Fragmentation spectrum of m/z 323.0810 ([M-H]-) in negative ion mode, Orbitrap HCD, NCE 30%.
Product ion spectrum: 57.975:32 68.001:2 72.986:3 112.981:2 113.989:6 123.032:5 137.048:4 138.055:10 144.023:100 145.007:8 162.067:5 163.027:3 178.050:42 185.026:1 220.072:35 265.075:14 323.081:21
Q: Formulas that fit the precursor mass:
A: C10H20ClF3N2O2S (-1.0 ppm), C13H16N4O4S (-2.9 ppm), C12H21Cl2F3O2 (+3.7 ppm); 37 CHNOPSFCl formulas within 5 ppm
Q: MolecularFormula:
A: C13H16N4O4S
Q: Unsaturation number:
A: 8
Q: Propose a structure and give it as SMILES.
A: COCc1nnc(NC(=O)Cn2cc(OC)c(=O)cc2C)s1
